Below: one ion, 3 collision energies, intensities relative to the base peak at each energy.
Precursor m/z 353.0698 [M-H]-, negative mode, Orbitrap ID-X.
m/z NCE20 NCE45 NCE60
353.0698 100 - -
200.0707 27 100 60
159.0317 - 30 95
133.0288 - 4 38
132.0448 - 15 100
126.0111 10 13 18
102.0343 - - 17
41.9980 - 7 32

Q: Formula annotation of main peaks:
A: 126.0111 C6H5ClN-; 102.0343 C7H4N-; 41.9980 CNO-
Q: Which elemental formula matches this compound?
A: C19H15ClN2O3
Q: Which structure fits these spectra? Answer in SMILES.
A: O=C(Nc1cccc(Cl)c1)c1oc2ccccc2c1NC(=O)C1CC1
